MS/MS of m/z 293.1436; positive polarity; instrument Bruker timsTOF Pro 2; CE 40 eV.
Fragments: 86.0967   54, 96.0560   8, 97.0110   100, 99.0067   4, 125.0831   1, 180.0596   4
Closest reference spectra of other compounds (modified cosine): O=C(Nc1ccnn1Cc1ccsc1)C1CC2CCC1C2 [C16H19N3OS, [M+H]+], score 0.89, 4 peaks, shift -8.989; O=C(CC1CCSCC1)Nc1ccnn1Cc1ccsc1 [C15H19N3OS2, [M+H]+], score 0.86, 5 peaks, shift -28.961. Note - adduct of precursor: [M+H]+. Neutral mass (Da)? 292.1358. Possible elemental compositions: C14H20N4OS (+1.9 ppm), C12H22FN2O3P (+3.8 ppm), C6H16F4N8O (-6.8 ppm); 24 CHNOPSFCl formulas within 10 ppm. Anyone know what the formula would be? C14H20N4OS. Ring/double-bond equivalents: 7. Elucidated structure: CC(C)N(C)CC(=O)Nc1ccnn1Cc1ccsc1.
